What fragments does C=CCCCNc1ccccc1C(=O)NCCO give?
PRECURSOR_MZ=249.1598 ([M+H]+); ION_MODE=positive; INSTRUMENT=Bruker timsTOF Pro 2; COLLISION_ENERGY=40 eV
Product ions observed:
TALL: 104.0497	118.0655	119.0731	130.0657	146.0606	170.0971
MEDIUM: 106.0651	128.0554	132.0447	133.0520	134.0600	142.0663
Ion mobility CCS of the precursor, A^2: 159.3
